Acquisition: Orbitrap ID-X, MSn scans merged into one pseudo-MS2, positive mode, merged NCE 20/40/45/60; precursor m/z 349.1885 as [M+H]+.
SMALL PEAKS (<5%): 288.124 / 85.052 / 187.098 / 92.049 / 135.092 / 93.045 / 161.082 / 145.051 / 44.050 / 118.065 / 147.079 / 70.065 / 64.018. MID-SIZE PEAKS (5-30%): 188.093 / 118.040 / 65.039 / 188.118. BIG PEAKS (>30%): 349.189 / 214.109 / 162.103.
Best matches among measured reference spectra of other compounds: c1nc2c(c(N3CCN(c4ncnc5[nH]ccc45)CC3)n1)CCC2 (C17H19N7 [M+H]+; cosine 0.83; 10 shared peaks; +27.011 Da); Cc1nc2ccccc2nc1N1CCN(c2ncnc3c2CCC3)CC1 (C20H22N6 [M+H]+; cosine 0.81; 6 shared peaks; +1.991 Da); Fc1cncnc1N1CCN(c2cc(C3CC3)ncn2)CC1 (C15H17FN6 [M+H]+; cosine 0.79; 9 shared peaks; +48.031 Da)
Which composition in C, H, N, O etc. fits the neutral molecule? C18H20N8
Peak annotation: 214.109 C11H12N5+, 188.118 C11H14N3+, 188.093 C9H10N5+, 162.103 C9H12N3+, 118.040 C6H4N3+
Molecular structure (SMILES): c1cn(-c2cc(N3CCN(c4cc(C5CC5)ncn4)CC3)ncn2)cn1
